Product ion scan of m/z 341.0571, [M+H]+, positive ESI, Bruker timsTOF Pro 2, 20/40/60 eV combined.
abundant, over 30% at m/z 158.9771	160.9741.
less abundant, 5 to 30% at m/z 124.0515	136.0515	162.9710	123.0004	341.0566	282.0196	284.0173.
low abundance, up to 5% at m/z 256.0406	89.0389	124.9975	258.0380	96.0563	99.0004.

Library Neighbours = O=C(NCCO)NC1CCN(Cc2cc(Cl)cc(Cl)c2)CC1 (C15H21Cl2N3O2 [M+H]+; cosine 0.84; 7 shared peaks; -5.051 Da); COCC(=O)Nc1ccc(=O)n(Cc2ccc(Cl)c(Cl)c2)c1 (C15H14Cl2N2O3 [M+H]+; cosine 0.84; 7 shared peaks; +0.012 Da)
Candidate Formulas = C14H14Cl2N4O2 (+1.3 ppm), C9H19ClF2N2O3S2 (+1.3 ppm), C17H18ClFS2 (-7.1 ppm), C7H19Cl2FN6S2 (+7.2 ppm); 128 CHNOPSFCl formulas within 10 ppm
Formula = C14H14Cl2N4O2
Fragments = 158.9771 C7H5Cl2+; 124.0515 C5H6N3O+; 123.0004 C7H4Cl+; 89.0389 C7H5+
Smiles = CN(Cc1ccc(Cl)cc1Cl)C(=O)C(=O)Nc1ccn(C)n1
